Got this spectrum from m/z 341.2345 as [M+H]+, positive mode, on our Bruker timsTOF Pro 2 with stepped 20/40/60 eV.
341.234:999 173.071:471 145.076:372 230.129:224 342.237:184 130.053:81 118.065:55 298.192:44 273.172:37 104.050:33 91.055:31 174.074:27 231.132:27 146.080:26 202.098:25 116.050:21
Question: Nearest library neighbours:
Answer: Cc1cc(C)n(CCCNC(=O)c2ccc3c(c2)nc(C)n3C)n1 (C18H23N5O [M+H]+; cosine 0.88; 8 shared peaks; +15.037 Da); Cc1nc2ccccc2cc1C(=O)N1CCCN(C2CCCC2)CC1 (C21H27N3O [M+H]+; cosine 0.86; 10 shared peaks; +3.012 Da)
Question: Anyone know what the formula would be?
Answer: C20H28N4O
Question: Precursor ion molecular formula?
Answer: C20H29N4O+
Question: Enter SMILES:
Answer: CN(C)c1cc(C#N)cc(C(=O)N2CCCN(CC3CCC3)CC2)c1
Question: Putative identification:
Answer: 3-[4-(cyclobutylmethyl)-1,4-diazepane-1-carbonyl]-5-(dimethylamino)benzonitrile
